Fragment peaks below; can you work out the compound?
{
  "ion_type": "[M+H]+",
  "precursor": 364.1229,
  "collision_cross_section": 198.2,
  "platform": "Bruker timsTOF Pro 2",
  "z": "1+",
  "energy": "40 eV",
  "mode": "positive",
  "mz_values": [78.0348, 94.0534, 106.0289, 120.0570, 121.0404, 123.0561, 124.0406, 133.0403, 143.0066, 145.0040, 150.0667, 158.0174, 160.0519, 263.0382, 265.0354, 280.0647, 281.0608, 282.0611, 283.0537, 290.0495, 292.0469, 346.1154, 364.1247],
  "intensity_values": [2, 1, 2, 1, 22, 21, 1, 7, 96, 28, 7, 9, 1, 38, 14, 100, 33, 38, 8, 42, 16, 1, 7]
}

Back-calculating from [M+H]+, 364.1229 - 1.0073 yields a neutral mass of 363.1156 Da.
95 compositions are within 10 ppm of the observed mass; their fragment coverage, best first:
C9H21ClF2N7O2P +1.5 ppm, 85%
C18H19ClFN3O2 +1.8 ppm, 85%
C16H15F2N5O3 +3.7 ppm, 84%
C13H20Cl2FN7 +4.1 ppm, 84%
Rather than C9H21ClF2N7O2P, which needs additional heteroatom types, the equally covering C18H19ClFN3O2 is selected (+1.8 ppm, RDBE 10).
How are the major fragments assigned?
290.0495 C14H10ClFN3O+, loss of C4H10O
280.0647 C13H12ClFN3O+, loss of C5H8O
263.0382 C13H9ClFN2O+, loss of C5H11NO
158.0174 C7H6ClFN+, loss of C11H14N2O2
150.0667 C7H8N3O+, loss of C11H12ClFO
143.0066 C7H5ClF+, loss of C11H15N3O2
Substructure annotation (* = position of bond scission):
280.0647 *Nc1ccc(C(=O)NCc2ccc(Cl)cc2F)cn1
263.0382 *c1ccc(C(=O)NCc2ccc(Cl)cc2F)cn1
158.0174 *NCc1ccc(Cl)cc1F
150.0667 *CNC(=O)c1ccc(N*)nc1
Candidate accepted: CC(C)(C)C(=O)Nc1ccc(C(=O)NCc2ccc(Cl)cc2F)cn1, C18H19ClFN3O2.
